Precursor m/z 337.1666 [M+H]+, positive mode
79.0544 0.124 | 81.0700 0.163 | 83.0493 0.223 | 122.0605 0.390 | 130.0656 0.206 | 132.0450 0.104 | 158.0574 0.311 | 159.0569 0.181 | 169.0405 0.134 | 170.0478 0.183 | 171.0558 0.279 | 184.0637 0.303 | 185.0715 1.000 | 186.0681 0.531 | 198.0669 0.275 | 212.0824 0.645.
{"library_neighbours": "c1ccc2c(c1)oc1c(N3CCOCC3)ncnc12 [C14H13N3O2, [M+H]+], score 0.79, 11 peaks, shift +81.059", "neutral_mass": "336.1586", "formula": "C19H20N4O2", "precursor_ion": "C19H21N4O2+", "smiles": "CC1CC1C(=O)N1CCN(c2ncnc3c2oc2ccccc23)CC1", "instrument": "Bruker timsTOF Pro 2", "collision_energy": "60 eV", "ccs": "185.1"}
